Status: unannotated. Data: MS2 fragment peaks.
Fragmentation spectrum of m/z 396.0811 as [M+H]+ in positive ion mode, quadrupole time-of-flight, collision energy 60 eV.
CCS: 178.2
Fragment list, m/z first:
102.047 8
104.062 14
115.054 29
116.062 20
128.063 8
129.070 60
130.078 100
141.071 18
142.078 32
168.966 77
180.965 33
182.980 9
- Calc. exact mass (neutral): 395.0732
- Composition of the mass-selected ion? C18H23BrNO4+
- Annotate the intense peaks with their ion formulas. 180.965 C8H6Br+; 168.966 C7H6Br+; 142.078 C11H10+; 130.078 C10H10+; 129.070 C10H9+
- Looking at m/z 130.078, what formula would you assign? C10H10+
- Neutral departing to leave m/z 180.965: C10H17NO4
- Suggest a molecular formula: C18H22BrNO4
- Unsaturation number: 8
- Substructures: carboxylic acid; amide; benzene ring; pyrrolidine; aryl bromide
- Deduced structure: CC1(C(=O)O)CCN(C(=O)C2(c3cccc(Br)c3)CCOCC2)C1
